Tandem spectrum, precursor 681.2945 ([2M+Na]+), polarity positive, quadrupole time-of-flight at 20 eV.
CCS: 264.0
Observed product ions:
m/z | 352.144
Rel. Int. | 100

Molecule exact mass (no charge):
329.1540
Write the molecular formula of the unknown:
C18H20FN3O2
Major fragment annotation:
352.144 C18H20FN3NaO2+
